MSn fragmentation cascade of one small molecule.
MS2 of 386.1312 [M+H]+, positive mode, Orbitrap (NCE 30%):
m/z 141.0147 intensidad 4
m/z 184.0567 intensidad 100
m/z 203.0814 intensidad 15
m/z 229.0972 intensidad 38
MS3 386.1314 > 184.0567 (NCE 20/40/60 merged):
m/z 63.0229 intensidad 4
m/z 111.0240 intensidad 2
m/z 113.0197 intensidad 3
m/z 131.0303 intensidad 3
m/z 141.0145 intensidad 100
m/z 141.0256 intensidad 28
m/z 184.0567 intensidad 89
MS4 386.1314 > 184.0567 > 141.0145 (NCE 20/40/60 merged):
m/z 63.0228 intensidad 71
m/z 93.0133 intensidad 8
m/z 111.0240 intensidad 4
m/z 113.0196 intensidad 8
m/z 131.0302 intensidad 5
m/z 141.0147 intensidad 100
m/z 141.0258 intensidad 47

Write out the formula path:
C20H18F2N3O3+ -(C11H10N2O2)-> C9H8F2NO+ -(C2H5N)-> C7H3F2O+
formula: C20H17F2N3O3
smiles: COc1ccc(-c2ccc(=O)n(CCNC(=O)c3c(F)cccc3F)n2)cc1
